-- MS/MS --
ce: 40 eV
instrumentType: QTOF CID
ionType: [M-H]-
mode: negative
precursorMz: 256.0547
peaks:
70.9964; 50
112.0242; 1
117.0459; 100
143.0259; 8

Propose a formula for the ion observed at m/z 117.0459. C7H5N2-
State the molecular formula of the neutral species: C13H11N3OS
Can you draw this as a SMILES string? Cc1nc(CC(=O)Nc2ccc(C#N)cc2)cs1
What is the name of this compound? N-(4-cyanophenyl)-2-(2-methyl-1,3-thiazol-4-yl)acetamide
